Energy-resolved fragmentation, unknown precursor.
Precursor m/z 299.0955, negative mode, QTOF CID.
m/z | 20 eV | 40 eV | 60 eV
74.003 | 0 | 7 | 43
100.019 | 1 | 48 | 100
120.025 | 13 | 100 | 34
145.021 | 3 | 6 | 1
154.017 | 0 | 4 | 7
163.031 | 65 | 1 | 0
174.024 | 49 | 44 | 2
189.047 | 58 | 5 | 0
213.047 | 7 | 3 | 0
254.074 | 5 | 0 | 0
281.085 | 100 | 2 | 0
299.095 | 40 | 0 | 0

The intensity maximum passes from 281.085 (C15H10FN4O-) at low energy to 100.019 (C7H2N-) at high energy.
Adduct: [M-H]-
Formula: C15H13FN4O2
Smiles: C1(n2cccn2)C(O)CC1NC(=O)c1ccc(F)c(C#N)c1
